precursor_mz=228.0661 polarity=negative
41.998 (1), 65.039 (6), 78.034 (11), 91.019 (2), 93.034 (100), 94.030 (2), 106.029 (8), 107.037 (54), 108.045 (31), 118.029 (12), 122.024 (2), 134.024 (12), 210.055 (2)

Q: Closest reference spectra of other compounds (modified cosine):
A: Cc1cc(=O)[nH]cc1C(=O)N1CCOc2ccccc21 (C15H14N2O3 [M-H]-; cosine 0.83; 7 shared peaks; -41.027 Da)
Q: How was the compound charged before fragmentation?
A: [M-H]-
Q: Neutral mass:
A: 229.0739
Q: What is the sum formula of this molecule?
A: C13H11NO3
Q: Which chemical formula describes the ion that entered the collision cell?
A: C13H10NO3-
Q: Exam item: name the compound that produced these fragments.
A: osalmid
Q: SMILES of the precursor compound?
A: O=C(Nc1ccc(O)cc1)c1ccccc1O
Q: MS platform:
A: Orbitrap ID-X
Q: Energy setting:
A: 60% (normalized)
